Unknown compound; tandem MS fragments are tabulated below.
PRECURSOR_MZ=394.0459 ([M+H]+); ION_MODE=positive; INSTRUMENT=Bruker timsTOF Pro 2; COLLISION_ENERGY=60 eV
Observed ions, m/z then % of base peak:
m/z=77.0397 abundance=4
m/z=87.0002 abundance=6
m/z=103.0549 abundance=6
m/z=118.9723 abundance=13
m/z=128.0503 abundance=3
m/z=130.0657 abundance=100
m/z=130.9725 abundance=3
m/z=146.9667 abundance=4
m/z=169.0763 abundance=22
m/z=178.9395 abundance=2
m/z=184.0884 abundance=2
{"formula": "C17H16ClN3O2S2", "smiles": "Cc1cc(S(=O)(=O)N2CC(n3ccnc3)Cc3ccccc32)sc1Cl"}
